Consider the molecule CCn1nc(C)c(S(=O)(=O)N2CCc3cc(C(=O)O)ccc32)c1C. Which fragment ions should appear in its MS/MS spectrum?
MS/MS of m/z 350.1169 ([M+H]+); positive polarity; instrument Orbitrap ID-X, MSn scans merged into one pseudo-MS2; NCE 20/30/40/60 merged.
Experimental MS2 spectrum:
Mid-size peaks: [97.0759 / 144.0443 / 162.0550 / 187.0536]
Big peaks: [91.0541 / 109.0759 / 118.0650 / 124.0994 / 146.0599 / 163.0627 / 189.0692 / 350.1164]
